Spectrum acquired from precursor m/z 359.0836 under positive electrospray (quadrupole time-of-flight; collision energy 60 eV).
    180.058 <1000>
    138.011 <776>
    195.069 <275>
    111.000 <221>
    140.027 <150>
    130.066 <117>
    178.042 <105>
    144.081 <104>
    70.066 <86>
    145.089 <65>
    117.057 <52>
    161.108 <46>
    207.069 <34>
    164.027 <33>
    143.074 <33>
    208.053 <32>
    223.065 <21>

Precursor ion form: [M+H]+. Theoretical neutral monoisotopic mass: 358.0754. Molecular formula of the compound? C15H19ClN2O4S. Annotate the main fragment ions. 180.058 C10H11ClN+, 178.042 C10H9ClN+, 144.081 C10H10N+, 140.027 C7H7ClN+, 138.011 C7H5ClN+, 130.066 C9H8N+, 111.000 C6H4Cl+, 70.066 C4H8N+. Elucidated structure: CC(C(=O)NC1CCCN(c2ccccc2Cl)C1=O)S(C)(=O)=O. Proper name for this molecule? N-[1-(2-chlorophenyl)-2-oxopiperidin-3-yl]-2-methanesulfonylpropanamide.
